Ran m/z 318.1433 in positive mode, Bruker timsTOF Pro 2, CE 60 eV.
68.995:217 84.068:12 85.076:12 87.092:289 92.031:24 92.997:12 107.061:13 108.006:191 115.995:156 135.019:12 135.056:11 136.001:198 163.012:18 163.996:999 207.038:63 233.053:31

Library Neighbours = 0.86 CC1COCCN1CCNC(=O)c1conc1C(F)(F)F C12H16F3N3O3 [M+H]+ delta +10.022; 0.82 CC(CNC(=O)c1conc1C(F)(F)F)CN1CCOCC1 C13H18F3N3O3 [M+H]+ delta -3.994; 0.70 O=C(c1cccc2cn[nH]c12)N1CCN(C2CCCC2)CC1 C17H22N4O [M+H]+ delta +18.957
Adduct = [M+H]+
Neutral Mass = 317.1351
Formula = C14H18F3N3O2
Smiles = O=C(c1conc1C(F)(F)F)N1CCN(C2CCCC2)CC1
